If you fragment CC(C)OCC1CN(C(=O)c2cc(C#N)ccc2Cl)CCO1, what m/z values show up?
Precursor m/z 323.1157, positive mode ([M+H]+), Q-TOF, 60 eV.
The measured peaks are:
100.0189[31] = C7H2N+
135.9953[64] = C7H3ClN+
154.0056[2] = C7H5ClNO+
163.9955[100]
